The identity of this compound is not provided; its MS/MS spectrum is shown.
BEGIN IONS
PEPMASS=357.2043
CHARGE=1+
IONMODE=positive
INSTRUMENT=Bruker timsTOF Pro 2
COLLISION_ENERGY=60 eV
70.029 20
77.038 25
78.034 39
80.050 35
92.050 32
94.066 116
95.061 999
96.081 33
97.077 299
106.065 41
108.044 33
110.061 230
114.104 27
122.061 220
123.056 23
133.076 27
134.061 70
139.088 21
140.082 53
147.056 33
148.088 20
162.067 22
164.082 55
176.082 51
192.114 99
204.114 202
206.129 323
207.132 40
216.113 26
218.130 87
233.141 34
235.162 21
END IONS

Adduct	[M+H]+
Formula	C18H24N6O2
Smiles	Cc1ccnn1CC(=O)N1CCC(c2cc(O)nc(N3CCCC3)n2)C1
